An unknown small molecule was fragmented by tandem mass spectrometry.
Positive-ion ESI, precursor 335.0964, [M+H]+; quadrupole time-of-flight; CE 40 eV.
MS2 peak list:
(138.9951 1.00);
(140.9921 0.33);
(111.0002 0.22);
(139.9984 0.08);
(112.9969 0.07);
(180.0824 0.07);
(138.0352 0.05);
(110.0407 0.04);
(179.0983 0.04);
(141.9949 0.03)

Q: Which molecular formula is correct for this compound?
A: C17H16ClFN2O2
Q: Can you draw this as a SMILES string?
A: C(CCC(=O)Nc1ccc(F)cc1)NC(=O)c1ccc(Cl)cc1
